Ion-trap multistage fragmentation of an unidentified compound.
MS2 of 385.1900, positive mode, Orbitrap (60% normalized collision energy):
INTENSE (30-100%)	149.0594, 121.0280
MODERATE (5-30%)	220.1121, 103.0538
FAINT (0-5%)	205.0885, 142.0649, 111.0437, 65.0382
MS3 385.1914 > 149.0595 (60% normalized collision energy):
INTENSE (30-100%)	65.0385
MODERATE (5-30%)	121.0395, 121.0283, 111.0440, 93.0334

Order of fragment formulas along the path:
C25H25N2O2+ -(C16H16N2)-> C9H9O2+
1. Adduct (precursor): [M+H]+
2. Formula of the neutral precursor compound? C25H24N2O2
3. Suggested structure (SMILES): CCOc1ccc(C(=O)NCC(c2ccccc2)c2c[nH]c3ccccc23)cc1
